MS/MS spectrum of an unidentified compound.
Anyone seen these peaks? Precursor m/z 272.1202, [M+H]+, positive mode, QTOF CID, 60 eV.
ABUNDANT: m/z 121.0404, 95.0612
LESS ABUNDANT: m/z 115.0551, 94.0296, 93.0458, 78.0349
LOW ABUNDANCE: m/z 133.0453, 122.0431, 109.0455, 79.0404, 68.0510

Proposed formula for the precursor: C15H15FN3O+
Loss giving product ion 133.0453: C6H9N3O
What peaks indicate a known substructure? 109.0455 = fluorobenzyl
What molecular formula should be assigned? C15H14FN3O
Key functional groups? urea; benzene ring; pyridine; aryl fluoride
Structure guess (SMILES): O=C(Nc1cccnc1)NC1(c2ccccc2F)CC1
